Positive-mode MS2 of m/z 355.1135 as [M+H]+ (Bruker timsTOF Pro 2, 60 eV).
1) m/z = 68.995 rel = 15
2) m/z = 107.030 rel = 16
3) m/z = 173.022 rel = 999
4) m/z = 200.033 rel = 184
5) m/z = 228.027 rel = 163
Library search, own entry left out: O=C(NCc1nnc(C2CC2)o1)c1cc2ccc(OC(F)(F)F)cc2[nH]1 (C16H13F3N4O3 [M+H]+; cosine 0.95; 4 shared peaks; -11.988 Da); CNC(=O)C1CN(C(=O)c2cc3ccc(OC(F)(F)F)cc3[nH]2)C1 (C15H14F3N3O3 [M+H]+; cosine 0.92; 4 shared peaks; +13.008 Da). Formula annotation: C14H13F3N6O2. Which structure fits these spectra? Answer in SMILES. O=C(NC(C)c1nnnn1C)c1cc2ccc(OC(F)(F)F)cc2[nH]1. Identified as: N-[1-(1-methyl-1H-1,2,3,4-tetrazol-5-yl)ethyl]-6-(trifluoromethoxy)-1H-indole-2-carboxamide.
